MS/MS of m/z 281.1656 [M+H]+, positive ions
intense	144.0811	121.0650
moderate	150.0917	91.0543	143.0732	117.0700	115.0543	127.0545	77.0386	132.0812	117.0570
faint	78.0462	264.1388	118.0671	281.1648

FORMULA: C18H20N2O
GROUPS: methoxy, secondary amine, benzene ring, indole
SMILES: COc1cccc(CNCCc2c[nH]c3ccccc23)c1
NAME: [2-(1H-indol-3-yl)ethyl][(3-methoxyphenyl)methyl]amine
INSTRUMENT: Bruker timsTOF Pro 2
COLLISION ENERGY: 20/40/60 eV combined
CCS: 167.6
